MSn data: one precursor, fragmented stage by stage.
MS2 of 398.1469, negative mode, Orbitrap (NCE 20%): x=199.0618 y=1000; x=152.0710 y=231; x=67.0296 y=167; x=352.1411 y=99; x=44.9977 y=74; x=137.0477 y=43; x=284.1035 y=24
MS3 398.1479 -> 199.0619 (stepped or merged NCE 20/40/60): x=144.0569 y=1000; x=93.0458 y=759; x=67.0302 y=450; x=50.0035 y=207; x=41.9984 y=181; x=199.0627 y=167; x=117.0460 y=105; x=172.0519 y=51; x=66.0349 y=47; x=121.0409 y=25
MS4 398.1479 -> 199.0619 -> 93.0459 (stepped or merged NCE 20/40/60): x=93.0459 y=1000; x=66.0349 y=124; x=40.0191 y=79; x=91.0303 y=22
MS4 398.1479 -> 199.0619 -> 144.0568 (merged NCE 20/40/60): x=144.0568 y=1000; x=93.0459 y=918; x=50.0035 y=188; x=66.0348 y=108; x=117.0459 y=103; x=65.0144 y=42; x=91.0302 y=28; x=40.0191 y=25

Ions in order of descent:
C19H20N5O5- -(C9H13NO4)-> C10H7N4O- -(C2HNO)-> C8H6N3-
1. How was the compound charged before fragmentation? [M+HCOO]-
2. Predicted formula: C18H19N5O3
3. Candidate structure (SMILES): COc1ccc(OC)c(NC(=O)NCc2cccnc2-n2ccnc2)c1
